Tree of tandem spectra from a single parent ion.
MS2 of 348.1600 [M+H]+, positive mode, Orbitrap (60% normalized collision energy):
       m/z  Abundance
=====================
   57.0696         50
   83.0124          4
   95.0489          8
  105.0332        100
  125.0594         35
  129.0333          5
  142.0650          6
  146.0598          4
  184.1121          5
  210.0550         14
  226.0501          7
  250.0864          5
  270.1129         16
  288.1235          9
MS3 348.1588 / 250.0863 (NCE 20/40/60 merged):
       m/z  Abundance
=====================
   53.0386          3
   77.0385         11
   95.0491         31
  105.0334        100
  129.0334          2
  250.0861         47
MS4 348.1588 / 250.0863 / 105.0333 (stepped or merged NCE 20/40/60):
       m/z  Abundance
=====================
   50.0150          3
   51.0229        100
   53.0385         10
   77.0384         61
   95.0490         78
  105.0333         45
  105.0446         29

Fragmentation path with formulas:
C22H22NO3+, minus C6H10O gives C16H12NO2+, minus C9H7NO gives C7H5O+
Suggest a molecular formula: C22H21NO3. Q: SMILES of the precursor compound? CCCCc1c(O)[nH]c(-c2ccccc2)c(C(=O)c2ccccc2)c1=O.
